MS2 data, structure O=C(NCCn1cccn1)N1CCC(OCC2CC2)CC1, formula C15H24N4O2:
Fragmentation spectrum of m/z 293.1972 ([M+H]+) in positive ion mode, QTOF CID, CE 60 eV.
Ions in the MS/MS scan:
{mz[95.0610]=100; mz[99.0562]=63; mz[138.0671]=56; mz[171.1134]=35; mz[84.0814]=25; mz[125.0719]=17; mz[153.1033]=13; mz[70.0297]=11; mz[69.0454]=8; mz[82.0296]=7; mz[82.0663]=5; mz[110.0607]=4; mz[113.0720]=4; mz[97.0890]=3; mz[96.0811]=2; mz[68.0503]=2; mz[225.1585]=2}
